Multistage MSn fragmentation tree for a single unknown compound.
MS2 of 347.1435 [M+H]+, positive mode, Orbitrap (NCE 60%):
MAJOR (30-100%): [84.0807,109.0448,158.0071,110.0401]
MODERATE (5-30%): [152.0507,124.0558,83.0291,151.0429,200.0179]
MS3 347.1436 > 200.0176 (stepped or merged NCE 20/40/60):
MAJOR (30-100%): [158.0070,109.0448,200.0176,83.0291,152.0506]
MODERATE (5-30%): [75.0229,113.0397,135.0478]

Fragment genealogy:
C15H24FN2O4S+ -(C7H17NO2)-> C8H7FNO2S+
- Proposed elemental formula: C15H23FN2O4S
- Identify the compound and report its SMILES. CCOC1CCCN(S(=O)(=O)c2cc(F)ccc2NCCO)C1
